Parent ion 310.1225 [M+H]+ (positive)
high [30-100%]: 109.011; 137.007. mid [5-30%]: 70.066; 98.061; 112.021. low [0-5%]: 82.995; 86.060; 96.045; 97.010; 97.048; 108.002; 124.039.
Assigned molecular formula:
C14H19N3O3S
PRECURSOR_FORMULA:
C14H20N3O3S+
Any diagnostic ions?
70.066 = pyrrolinium (proline/pyrrolidine immonium)
Structure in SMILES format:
CC(=O)NC(CC(=O)N1CCC(C(N)=O)C1)c1cccs1
Instrument:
Bruker timsTOF Pro 2
Energy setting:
60 eV
CCS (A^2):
255.2
